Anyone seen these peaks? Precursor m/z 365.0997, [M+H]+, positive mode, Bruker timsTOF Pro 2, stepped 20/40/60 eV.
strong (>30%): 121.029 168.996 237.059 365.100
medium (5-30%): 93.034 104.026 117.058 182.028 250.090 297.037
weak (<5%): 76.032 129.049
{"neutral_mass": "364.0915", "fragments": "250.090 C13H16NO2S+, 237.059 C12H13O3S+, 182.028 C8H8NO2S+, 168.996 C7H5O3S+, 117.058 C8H7N+", "formula": "C17H20N2O3S2", "groups": "amide; sulfone; benzene ring; thiazole", "name": "4-(cyclopentanesulfonyl)-N-methyl-N-(4-methyl-1,3-thiazol-2-yl)benzamide", "smiles": "Cc1csc(N(C)C(=O)c2ccc(S(=O)(=O)C3CCCC3)cc2)n1"}
